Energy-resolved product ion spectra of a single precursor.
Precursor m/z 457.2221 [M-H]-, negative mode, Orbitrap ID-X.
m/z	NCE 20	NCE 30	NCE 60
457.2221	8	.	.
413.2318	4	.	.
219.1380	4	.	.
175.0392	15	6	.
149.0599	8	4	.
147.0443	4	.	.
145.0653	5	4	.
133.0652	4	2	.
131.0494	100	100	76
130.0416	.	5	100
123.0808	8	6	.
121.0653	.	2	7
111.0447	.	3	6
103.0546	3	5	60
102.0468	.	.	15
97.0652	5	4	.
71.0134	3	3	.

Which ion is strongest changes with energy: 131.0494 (C9H7O-) at the low end, 130.0416 (C9H6O-) at the high end.
{"fragments": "175.0392 C10H7O3-; 131.0494 C9H7O-; 130.0416 C9H6O-; 103.0546 C8H7-; 102.0468 C8H6-", "formula": "C26H34O7", "smiles": "COC1C(OC(=O)C=CC=CC=CC=CC(=O)O)CCC2(CO2)C1C1(C)OC1CC=C(C)C", "name": "fumagillin", "reported_from": "Aspergillus fumigatus, Aspergillus terreus"}
